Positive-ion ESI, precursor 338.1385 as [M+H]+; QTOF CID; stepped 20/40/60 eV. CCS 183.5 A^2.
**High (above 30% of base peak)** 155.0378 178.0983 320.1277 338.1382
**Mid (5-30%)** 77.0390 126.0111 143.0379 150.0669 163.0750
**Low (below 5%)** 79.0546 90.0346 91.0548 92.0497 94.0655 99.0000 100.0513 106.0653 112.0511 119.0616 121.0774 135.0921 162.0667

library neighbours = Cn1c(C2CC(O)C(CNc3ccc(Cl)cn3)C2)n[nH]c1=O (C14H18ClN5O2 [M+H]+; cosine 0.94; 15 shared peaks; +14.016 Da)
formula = C15H20ClN5O2
fragments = 320.1277 C15H19ClN5O+; 178.0983 C9H12N3O+; 155.0378 C7H8ClN2+
neutral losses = H2O (water) to 320.1277
smiles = Cc1ccnc(NCC2CC(c3n[nH]c(=O)n3C)CC2O)c1Cl
